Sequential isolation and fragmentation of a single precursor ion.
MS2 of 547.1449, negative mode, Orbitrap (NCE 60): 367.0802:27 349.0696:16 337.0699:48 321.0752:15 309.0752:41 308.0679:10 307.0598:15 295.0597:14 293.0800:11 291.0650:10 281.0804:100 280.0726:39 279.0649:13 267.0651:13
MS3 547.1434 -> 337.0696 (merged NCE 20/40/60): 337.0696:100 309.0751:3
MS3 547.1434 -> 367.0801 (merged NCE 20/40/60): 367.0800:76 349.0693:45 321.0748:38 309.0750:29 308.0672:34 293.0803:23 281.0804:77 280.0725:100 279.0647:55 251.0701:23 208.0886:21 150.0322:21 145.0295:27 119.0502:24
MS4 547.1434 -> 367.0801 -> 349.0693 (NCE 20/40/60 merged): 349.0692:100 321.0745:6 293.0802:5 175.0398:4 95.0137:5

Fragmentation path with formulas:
C26H27O13- -(C7H14O7)-> C19H13O6-
C26H27O13- -(C6H12O6)-> C20H15O7- -(H2O)-> C20H13O6-
adduct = [M-H]-
formula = C26H28O13
np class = Shikimates and Phenylpropanoids > Flavonoids > Flavones
smiles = O=c1cc(-c2ccccc2)oc2c(C3OCC(O)C(O)C3O)c(O)c(C3OC(CO)C(O)C(O)C3O)c(O)c12
name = Chrysin 6-C-glucoside 8-C-arabinoside
